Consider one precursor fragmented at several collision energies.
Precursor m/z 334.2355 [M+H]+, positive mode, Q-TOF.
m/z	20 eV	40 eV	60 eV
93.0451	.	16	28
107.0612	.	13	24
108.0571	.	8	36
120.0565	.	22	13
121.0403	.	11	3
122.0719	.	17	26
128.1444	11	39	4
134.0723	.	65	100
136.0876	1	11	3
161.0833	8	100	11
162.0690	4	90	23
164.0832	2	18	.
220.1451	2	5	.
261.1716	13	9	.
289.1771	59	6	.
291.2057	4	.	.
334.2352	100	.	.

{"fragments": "289.1771 C14H21N6O+, 128.1444 C8H18N+, 107.0612 C6H7N2+, 93.0451 C5H5N2+", "formula": "C16H27N7O", "smiles": "Cc1c(C(=O)NC(CC(C)C)CN(C)C)nnn1-c1ccn(C)n1"}
